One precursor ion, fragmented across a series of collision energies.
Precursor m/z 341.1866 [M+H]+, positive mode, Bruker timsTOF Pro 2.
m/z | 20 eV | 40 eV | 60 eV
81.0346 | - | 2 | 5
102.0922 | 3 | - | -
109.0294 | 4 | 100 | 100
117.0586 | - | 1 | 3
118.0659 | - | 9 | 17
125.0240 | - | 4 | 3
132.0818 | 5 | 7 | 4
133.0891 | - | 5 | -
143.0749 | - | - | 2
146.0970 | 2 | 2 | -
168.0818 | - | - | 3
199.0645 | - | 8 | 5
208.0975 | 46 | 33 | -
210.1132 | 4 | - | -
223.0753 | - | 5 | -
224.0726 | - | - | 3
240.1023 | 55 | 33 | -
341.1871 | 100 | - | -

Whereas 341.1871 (C20H25N2O3+) is the most intense fragment under gentle conditions, 109.0294 (C6H5O2+) prevails under harsh ones.
Formula: C20H24N2O3
SMILES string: CC1Cc2ccccc2N1Cc1occc1C(=O)N1CCCC(O)C1
